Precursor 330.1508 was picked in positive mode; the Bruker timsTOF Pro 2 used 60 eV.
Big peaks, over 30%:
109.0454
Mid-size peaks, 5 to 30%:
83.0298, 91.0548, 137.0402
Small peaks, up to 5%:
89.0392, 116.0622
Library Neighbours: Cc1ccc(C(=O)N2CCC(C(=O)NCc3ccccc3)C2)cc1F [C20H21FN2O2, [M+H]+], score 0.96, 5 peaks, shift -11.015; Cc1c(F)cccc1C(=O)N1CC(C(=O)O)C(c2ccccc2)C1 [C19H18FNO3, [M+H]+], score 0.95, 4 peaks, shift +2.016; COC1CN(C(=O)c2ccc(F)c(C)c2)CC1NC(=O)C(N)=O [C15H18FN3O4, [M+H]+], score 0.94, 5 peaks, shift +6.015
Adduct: [M+H]+
Candidate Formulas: C14H23F4NOS (-0.4 ppm), C13H28ClNO4S (+2.3 ppm), C19H20FNO3 (+2.4 ppm), C13H21FN5O2P (+5.6 ppm), C12H23N7S2 (-6.4 ppm); 45 CHNOPSFCl formulas within 10 ppm
Formula: C19H20FNO3
Groups: carboxylic acid; amide; benzene ring; aryl fluoride
Smiles: CCC(CNC(=O)c1cccc(F)c1C)(C(=O)O)c1ccccc1
Name: 2-{[(3-fluoro-2-methylphenyl)formamido]methyl}-2-phenylbutanoic acid
